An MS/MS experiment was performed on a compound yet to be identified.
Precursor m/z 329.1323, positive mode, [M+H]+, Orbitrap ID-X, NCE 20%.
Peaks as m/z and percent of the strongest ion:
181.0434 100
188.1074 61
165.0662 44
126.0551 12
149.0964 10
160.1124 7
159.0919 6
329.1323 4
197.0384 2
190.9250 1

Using [M+H]+, the arithmetic 329.1323 - 1.0073 gives 328.1250 Da for M.
With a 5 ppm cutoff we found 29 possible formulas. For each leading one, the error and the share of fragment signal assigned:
C18H20N2O2S +1.4 ppm, 99%
C10H16N8O5 +2.0 ppm, 71%
C15H21FN2O3S -2.0 ppm, 99%
C15H18F2N2O4 +4.8 ppm, 58%
Coverage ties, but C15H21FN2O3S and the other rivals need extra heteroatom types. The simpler C18H20N2O2S is right (+1.4 ppm; RDBE 10).
Consistent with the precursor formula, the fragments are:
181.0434 C8H9N2OS+, loss of C10H12O
149.0964 C10H13O+, loss of C8H8N2OS
Assign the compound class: Tetralins
So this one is Liranaftate, C18H20N2O2S, with SMILES COc1cccc(N(C)C(=S)Oc2ccc3c(c2)CCCC3)n1.
